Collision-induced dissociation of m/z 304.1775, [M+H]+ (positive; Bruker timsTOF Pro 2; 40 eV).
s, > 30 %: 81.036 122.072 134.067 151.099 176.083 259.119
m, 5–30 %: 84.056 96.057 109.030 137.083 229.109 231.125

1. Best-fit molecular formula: C15H21N5O2
2. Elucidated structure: Cc1nnc2n1CC(CN(C)C)N(C(=O)Cc1ccoc1)C2
